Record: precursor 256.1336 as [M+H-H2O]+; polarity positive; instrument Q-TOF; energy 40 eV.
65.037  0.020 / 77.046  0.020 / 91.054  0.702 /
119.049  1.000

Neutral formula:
C16H19NO3
Identify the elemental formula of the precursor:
C16H18NO2+
Give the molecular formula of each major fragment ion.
119.049 C8H7O+; 91.054 C7H7+
Anyone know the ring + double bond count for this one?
8
Structure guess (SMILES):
OC(=O)C1CC12CCN(C(=O)c1ccccc1C)CC2
